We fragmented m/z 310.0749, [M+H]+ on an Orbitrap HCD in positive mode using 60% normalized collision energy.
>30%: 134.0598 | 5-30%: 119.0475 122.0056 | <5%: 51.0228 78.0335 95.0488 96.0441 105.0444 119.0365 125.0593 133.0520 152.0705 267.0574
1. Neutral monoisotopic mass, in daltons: 309.0684
2. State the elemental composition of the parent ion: C15H12N5OS+
3. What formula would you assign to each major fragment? 78.0335 C5H4N+
4. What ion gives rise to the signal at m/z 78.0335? C5H4N+
5. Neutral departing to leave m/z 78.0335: C10H8N4OS
6. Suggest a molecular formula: C15H11N5OS
7. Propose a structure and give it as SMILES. COc1cccc(-c2nnc3sc(-c4cccnc4)nn23)c1
